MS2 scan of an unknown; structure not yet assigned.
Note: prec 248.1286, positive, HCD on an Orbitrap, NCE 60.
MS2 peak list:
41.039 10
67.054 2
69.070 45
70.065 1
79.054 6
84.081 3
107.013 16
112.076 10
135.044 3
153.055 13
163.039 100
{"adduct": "[M+H]+", "formula": "C14H17NO3", "smiles": "O=C(c1ccc2c(c1)OCCO2)N1CCCCC1"}
